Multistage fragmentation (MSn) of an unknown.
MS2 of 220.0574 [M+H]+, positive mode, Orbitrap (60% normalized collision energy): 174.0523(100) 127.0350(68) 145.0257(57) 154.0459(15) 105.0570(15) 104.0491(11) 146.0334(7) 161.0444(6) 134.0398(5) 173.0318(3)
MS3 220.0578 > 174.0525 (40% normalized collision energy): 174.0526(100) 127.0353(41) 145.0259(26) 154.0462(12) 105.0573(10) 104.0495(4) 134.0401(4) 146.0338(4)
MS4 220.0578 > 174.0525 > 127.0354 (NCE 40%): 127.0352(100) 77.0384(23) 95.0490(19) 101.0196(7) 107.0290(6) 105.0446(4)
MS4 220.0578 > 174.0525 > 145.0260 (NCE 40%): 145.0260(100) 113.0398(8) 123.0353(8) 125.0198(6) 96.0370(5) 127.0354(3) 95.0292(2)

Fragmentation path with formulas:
C9H9F3NO2+ -(CH2O2)-> C8H7F3N+ -(CH2FN)-> C7H5F2+
C9H9F3NO2+ -(CH2O2)-> C8H7F3N+ -(CH3N)-> C7H4F3+
- Proposed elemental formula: C9H8F3NO2
- Propose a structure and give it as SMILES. O=C(O)CNc1cccc(C(F)(F)F)c1
